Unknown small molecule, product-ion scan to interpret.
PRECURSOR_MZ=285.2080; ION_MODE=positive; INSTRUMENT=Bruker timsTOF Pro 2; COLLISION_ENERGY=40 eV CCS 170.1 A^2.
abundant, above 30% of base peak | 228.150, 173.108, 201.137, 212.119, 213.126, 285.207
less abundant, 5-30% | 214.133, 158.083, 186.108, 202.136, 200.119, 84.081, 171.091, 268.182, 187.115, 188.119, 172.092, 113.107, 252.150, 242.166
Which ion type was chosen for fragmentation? [M+H]+. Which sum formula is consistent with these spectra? C17H24N4. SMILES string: CC1CN(c2ncnc3ccc(C(C)C)cc23)CC(C)N1.
